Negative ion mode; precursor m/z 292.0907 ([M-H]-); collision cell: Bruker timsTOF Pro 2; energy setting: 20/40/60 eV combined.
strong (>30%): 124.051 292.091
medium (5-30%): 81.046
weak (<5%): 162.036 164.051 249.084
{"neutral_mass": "293.0976", "formula": "C14H13F2N3O2", "smiles": "Cc1cc(NC(=O)CCc2cc(F)ccc2F)nc(=O)[nH]1"}
